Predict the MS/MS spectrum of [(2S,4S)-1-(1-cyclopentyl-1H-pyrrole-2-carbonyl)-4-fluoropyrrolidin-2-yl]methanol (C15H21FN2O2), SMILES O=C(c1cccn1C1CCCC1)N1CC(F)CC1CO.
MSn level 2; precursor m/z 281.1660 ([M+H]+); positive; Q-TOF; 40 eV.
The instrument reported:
66.034 3 C4H4N+
69.070 4 C5H9+
94.029 100 C5H4NO+
102.071 6 C5H9FN+
120.082 8 C5H11FNO+
162.092 38 C10H12NO+
Ion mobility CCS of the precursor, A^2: 163.8
